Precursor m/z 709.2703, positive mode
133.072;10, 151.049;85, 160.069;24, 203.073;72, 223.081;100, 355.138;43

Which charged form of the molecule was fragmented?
[2M+H]+
Monoisotopic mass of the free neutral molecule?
354.1304
What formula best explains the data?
C16H17F3N4O2
Output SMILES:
CC1Oc2ccccc2C1NC(=O)NCc1cn(C)nc1C(F)(F)F
Which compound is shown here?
3-(2-methyl-2,3-dihydro-1-benzofuran-3-yl)-1-{[1-methyl-3-(trifluoromethyl)-1H-pyrazol-4-yl]methyl}urea
Instrument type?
Bruker timsTOF Pro 2
Energy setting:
40 eV
Collision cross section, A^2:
248.4
